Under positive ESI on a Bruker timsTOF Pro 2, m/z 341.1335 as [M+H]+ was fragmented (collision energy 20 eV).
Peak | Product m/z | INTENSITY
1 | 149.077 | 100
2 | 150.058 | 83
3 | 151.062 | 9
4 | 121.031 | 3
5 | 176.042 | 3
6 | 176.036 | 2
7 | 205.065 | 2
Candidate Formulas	C16H21FN2O3S (+1.6 ppm), C18H22ClFO3 (+6.1 ppm), C16H24ClF3S (+6.7 ppm); 71 CHNOPSFCl formulas within 10 ppm
Formula	C16H21FN2O3S
Fragments	150.058 C5H12NO2S+; 149.077 C10H10F+
Groups	sulfone, urea, benzene ring, aryl fluoride
Smiles	O=C(NCc1ccc(C2CC2)cc1F)N1CCCS(=O)(=O)CC1
